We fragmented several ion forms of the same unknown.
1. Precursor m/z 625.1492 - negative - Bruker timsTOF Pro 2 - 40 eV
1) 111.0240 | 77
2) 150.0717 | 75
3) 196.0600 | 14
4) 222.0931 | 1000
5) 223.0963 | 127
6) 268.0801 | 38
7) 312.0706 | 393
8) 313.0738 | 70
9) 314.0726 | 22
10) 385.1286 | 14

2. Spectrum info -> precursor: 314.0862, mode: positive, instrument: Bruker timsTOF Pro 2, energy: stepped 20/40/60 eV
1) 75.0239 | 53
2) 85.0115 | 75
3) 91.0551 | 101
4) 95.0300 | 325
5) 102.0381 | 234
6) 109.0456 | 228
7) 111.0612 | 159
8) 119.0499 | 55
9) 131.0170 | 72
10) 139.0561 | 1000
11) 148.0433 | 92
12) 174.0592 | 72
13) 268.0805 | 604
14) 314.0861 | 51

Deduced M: 313.0782 from 625.1492 as [2M-H]-, 313.0789 from 314.0862 as [M+H]+.
1. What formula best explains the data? C14H16FNO4S
2. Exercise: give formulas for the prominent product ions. from the [M+H]+ precursor, 268.0805 C13H15FNO2S+; 139.0561 C8H8FO+; 109.0456 C7H6F+; 102.0381 C4H8NS+; 95.0300 C6H4F+
3. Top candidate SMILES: CC(Oc1cccc(F)c1)C(=O)NC1(C(=O)O)CCSC1
